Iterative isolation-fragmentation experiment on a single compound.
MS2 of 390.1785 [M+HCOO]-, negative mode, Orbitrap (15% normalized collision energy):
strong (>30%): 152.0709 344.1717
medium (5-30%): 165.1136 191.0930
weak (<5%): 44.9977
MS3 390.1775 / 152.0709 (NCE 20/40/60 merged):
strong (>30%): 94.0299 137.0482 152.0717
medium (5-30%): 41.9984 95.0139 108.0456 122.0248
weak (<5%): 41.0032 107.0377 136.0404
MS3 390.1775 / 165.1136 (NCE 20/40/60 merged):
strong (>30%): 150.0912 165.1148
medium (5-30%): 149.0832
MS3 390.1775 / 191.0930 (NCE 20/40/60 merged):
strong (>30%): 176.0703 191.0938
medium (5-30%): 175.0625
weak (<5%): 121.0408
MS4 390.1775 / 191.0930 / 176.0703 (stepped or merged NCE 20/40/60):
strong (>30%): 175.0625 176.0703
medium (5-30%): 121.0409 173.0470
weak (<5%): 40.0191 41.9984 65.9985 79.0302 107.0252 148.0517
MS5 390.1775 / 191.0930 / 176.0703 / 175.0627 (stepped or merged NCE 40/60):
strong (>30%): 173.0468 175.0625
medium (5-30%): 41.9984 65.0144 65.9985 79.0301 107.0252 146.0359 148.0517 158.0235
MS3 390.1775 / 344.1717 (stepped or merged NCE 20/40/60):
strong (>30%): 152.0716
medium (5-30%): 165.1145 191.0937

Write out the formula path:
C18H24N5O5-, minus C10H14N4O3 gives C8H10NO2-
C18H24N5O5-, minus CH2O2 gives C17H22N5O3-
Q: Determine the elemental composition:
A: C17H23N5O3
Q: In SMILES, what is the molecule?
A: COc1cc(NC(=O)Nc2c(C)nc(N(C)C)nc2C)cc(OC)c1
